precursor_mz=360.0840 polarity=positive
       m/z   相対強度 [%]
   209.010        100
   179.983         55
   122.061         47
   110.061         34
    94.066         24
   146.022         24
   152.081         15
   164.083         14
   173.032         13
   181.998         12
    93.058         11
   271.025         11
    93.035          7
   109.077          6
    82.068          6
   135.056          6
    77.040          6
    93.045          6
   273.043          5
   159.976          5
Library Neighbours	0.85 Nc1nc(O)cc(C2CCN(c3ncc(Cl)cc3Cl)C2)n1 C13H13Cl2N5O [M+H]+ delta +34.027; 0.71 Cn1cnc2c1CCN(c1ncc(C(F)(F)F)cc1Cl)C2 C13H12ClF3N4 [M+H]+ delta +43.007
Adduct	[M+H]+
Neutral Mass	359.0761
Formula	C14H13ClF3N5O
Smiles	Nc1nc(O)cc(C2CCN(c3ncc(C(F)(F)F)cc3Cl)C2)n1
Instrument	Bruker timsTOF Pro 2
Collision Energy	60 eV
Ccs	174.9
